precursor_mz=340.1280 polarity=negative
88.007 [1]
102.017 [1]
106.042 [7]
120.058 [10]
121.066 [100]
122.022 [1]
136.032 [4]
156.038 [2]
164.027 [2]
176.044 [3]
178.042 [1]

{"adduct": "[M-H]-", "formula": "C16H18F3N3O2", "fragments": "176.044 C6H5F3N3-; 136.032 C6H3FN3-; 121.066 C8H9O-", "smiles": "Cc1cc(C)cc(OCC(=O)Nc2c(C(F)(F)F)c(C)nn2C)c1", "instrument": "Bruker timsTOF Pro 2", "collision_energy": "60 eV", "ccs": "178.9"}
